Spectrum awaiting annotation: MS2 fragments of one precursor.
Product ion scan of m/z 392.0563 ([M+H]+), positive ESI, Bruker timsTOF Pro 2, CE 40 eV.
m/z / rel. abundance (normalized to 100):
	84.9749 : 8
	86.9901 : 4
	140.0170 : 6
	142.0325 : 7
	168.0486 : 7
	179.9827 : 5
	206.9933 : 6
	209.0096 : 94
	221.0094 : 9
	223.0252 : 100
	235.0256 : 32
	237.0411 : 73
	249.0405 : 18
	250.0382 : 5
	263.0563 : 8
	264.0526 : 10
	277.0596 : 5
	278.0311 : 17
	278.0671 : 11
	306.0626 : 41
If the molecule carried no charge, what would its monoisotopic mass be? 391.0481. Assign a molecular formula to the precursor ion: C14H14ClF3N5OS+. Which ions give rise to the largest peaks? 278.0671 C11H12ClF3N3+; 263.0563 C11H11ClF3N2+; 249.0405 C10H9ClF3N2+; 223.0252 C8H7ClF3N2+; 221.0094 C8H5ClF3N2+. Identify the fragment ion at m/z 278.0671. C11H12ClF3N3+. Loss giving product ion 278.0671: C3H2N2OS. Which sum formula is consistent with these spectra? C14H13ClF3N5OS. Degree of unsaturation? 9. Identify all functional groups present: amide, aniline nitrogen, pyridine, trifluoromethyl, aryl chloride. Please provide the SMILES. n1cc(C(=O)N2CCCN(c3ncc(C(F)(F)F)cc3Cl)CC2)sn1.
